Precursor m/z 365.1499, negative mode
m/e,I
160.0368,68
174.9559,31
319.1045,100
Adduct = [M+Cl]-
Formula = C16H22N6O2
Instrument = Orbitrap ID-X
Collision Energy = stepped or merged NCE 15/20/60
